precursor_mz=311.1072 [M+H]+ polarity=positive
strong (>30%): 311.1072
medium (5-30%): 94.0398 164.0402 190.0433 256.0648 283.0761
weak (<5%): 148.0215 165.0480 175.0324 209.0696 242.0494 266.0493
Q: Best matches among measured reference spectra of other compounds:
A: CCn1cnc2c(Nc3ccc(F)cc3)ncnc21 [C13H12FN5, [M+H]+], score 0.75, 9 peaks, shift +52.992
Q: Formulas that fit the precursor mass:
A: C11H19FN2O5S (+0.2 ppm), C15H14N6S (-0.5 ppm), C13H16FN4O2P (+1.4 ppm); 27 CHNOPSFCl formulas within 5 ppm
Q: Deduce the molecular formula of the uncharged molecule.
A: C15H14N6S
Q: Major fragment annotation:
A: 283.0761 C13H11N6S+, 165.0480 C8H9N2S+, 164.0402 C8H8N2S+, 148.0215 C8H6NS+
Q: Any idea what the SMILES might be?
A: CCn1cnc2c(Nc3ccc4sc(C)nc4c3)ncnc21
Q: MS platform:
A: Orbitrap ID-X
Q: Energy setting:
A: stepped or merged NCE 20/60
